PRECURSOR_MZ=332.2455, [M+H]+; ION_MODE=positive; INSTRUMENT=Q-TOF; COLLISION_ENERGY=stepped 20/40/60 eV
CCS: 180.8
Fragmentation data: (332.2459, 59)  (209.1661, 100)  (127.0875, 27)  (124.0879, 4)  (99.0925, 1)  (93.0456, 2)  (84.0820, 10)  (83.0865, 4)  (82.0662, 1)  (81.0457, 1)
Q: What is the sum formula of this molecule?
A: C18H29N5O
Q: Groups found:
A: tertiary amine, urea, pyrrolidine
Q: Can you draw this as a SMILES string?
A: CN(Cc1cnccn1)C(=O)NCC1CCCN1C1CCCCC1
